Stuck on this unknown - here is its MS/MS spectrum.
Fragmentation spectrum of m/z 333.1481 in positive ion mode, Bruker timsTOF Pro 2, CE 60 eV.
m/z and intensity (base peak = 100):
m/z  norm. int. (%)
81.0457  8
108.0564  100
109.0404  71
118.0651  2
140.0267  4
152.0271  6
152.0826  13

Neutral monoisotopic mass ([M+H]+): 333.1481 - 1.0073 = 332.1408 Da
formula_candidates=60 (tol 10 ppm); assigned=C17H21ClN4O; error=+1.3 ppm; rdbe=9
Which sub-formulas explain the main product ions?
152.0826 C7H10N3O+, loss of C10H12ClN
152.0271 C8H7ClN+, loss of C9H15N3O
109.0404 C5H5N2O+, loss of C12H17ClN2
108.0564 C5H6N3+, loss of C12H16ClNO
81.0457 C4H5N2+, loss of C13H17ClN2O
Cleavage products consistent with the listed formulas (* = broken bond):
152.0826 *CCN(*)C(=O)c1c[nH]c(C)n1
109.0404 *C(=O)c1c[nH]c(C)n1
81.0457 *c1c[nH]c(C)n1
Hence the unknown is Cc1nc(C(=O)N2CCN(c3ccc(Cl)cc3)CC2(C)C)c[nH]1, corresponding to C17H21ClN4O.
